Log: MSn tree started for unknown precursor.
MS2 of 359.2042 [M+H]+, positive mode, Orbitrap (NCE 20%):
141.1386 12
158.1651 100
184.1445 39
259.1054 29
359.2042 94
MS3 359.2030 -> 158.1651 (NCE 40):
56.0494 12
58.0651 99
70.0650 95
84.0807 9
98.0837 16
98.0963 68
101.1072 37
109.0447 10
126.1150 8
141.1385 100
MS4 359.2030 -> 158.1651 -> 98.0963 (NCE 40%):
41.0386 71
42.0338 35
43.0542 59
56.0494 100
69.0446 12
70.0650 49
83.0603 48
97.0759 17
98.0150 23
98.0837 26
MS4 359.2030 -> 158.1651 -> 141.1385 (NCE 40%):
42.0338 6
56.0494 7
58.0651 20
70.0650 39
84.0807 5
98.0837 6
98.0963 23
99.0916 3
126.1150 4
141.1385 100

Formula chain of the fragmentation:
C17H26F3N4O+ -(C9H6F3NO)-> C8H20N3+ -(C2H8N2)-> C6H12N+
C17H26F3N4O+ -(C9H6F3NO)-> C8H20N3+ -(H3N)-> C8H17N2+
Neutral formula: C17H25F3N4O. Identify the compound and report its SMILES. CC(CN1CCN(C)CC1)NC(=O)NCc1cccc(C(F)(F)F)c1.
